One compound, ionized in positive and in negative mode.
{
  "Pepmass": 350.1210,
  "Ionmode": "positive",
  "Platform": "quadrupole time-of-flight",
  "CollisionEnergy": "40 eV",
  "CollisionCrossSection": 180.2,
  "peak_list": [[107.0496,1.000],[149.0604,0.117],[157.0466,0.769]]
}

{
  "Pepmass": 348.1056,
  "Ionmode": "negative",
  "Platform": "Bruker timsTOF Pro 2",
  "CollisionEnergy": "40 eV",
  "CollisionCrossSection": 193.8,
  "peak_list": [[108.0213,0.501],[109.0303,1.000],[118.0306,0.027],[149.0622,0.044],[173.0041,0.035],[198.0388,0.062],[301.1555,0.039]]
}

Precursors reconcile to 349.1137 from 350.1210 as [M+H]+; 349.1129 from 348.1056 as [M-H]-.
Write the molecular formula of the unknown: C18H17F2NO4. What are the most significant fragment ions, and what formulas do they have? from the [M+H]+ precursor, 157.0466 C8H7F2O+, 107.0496 C7H7O+. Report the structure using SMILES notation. CC1Oc2ccccc2OC1C(=O)NCc1ccc(OC(F)F)cc1.
